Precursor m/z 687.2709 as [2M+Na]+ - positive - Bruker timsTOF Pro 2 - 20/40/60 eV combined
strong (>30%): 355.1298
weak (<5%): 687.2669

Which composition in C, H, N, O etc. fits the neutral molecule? C17H21ClN4O
